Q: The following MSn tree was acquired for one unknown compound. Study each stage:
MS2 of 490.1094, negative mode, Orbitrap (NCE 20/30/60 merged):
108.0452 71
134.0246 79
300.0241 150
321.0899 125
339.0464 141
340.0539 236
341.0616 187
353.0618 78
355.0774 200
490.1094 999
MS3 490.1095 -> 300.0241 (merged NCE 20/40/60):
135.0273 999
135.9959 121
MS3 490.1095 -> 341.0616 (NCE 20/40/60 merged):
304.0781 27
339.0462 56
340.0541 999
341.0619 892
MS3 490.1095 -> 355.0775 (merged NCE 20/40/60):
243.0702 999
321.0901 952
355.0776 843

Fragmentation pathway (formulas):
C25H21ClN5O2S- -(C7H5NO2)-> C18H16ClN4S-
Adduct: [M-H]-
Formula: C25H22ClN5O2S
Class: Organoheterocyclic compounds / Thienodiazepines
Smiles: Cc1sc2c(c1C)C(c1ccc(Cl)cc1)=NC(CC(=O)Nc1ccc(O)cc1)c1nnc(C)n1-2
Name: birabresib
